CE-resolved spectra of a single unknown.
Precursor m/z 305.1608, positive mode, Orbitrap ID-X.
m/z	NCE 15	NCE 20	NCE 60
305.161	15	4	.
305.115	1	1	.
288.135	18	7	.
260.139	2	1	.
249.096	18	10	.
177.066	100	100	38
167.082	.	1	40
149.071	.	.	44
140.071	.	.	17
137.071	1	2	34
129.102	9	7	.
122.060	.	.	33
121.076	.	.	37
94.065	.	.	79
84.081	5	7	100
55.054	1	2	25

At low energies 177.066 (C9H9N2O2+) dominates the spectrum; 84.081 (C5H10N+) does so at high energies.
{"adduct": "[M+H]+", "fragments": "288.135 C15H18N3O3+; 177.066 C9H9N2O2+; 167.082 C8H11N2O2+; 149.071 C8H9N2O+; 140.071 C7H10NO2+; 137.071 C7H9N2O+; 122.060 C7H8NO+; 121.076 C7H9N2+", "formula": "C15H20N4O3", "smiles": "C1CCCC(C(N)=O)N1C(=O)Cn1cnc2c(c1=O)CCC2"}
